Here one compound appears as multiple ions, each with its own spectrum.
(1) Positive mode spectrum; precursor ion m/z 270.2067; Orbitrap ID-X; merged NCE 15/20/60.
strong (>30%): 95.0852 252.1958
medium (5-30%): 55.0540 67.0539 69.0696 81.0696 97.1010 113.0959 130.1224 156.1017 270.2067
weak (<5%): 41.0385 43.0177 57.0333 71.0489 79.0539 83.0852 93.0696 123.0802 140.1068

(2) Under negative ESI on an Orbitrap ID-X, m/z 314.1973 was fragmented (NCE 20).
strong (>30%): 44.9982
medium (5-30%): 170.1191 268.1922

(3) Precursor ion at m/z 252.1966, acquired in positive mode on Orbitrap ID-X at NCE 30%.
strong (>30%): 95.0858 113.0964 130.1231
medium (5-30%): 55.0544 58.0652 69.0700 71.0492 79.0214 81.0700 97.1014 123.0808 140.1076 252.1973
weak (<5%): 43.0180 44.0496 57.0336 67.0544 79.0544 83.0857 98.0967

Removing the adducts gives 269.1994 from 270.2067 as [M+H]+, 269.1991 from 314.1973 as [M+HCOO]-, 269.1999 from 252.1966 as [M+H-H2O]+.
1. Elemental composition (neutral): C15H27NO3
2. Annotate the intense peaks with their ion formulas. from the [M+H]+ precursor, 252.1958 C15H26NO2+; 130.1224 C7H16NO+; 113.0959 C7H13O+; 95.0852 C7H11+; 67.0539 C5H7+
3. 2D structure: CC(NC(=O)CC1(O)CCCCC1)C1CCOCC1
